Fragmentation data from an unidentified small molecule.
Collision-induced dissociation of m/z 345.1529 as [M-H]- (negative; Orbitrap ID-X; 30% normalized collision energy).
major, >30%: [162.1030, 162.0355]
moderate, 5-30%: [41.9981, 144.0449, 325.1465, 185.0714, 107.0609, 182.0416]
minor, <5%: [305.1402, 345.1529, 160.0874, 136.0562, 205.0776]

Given [M-H]-, one obtains M = 345.1529 + 1.0073 = 346.1602 Da.
Accurate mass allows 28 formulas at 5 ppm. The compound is C18H20F2N4O (-1.0 ppm, 10 rings plus double bonds).
The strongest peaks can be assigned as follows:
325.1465 C18H18FN4O-, loss of hydrogen fluoride (FH)
305.1402 C18H17N4O-, loss of F2H2
185.0714 C11H9N2O-, loss of C7H10F2N2
162.1030 C9H12N3-, loss of C9H7F2NO
160.0874 C9H10N3-, loss of C9H9F2NO
144.0449 C9H6NO-, loss of C9H13F2N3
107.0609 C6H7N2-, loss of C12H12F2N2O
41.9981 CNO-, loss of C17H19F2N3; cyanate
Candidate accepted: O=C(NC(c1ccccc1)C(F)F)N1CCn2nc(C3CC3)cc2C1, C18H20F2N4O.
